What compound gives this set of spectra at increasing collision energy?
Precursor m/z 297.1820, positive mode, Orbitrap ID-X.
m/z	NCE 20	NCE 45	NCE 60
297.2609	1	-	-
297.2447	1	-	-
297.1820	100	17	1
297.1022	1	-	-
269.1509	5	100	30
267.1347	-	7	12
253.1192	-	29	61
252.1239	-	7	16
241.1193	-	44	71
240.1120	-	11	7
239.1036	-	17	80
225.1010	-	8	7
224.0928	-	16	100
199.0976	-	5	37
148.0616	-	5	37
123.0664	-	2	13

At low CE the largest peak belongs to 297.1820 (C16H21N6+); by high CE, 224.0928 (C12H10N5+) is largest.
Q: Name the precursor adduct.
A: [M+H]+
Q: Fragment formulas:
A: 269.1509 C14H17N6+; 267.1347 C14H15N6+; 253.1192 C13H13N6+; 252.1239 C14H14N5+; 241.1193 C12H13N6+; 240.1120 C12H12N6+; 239.1036 C12H11N6+; 224.0928 C12H10N5+
Q: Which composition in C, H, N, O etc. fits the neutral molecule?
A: C16H20N6
Q: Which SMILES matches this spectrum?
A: c1cccc(Nc2nc(N(CC)CC)nc3c2cnn3C)c1
